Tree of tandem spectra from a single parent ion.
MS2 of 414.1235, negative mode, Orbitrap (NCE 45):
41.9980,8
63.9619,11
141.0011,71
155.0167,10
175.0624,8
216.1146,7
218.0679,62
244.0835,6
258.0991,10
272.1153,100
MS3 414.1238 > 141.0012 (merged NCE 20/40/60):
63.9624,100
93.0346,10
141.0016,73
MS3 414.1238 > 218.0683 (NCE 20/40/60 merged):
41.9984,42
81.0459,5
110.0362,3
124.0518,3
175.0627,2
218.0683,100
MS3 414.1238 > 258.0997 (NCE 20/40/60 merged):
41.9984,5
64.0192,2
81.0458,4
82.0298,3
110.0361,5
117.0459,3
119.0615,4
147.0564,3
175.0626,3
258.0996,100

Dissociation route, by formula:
C19H20N5O4S- -(C13H15N5O2)-> C6H5O2S-
C19H20N5O4S- -(C10H12O2S)-> C9H8N5O2-
C19H20N5O4S- -(C7H8O2S)-> C12H12N5O2-
1. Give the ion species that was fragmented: [M-H]-
2. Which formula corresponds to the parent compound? C19H21N5O4S
3. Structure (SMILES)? CCC(CS(=O)(=O)c1ccccc1)NC(=O)c1cnn(-c2ccc(=O)[nH]n2)c1C
